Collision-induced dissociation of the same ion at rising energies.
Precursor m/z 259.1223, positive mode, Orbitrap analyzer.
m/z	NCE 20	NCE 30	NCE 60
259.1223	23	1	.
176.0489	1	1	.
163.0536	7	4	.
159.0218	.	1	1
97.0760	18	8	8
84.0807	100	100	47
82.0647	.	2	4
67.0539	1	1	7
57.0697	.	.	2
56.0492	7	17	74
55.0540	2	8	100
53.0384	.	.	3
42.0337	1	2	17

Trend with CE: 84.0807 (C5H10N+) dominant early, 55.0540 (C4H7+) dominant late.
ADDUCT	[M+H]+
FRAGMENTS	97.0760 C5H9N2+; 84.0807 C5H10N+; 56.0492 C3H6N+; 55.0540 C4H7+; 42.0337 C2H4N+
FORMULA	C10H18N4O2S
SMILES	Cc1c(S(=O)(=O)NC2CCNCC2)cnn1C
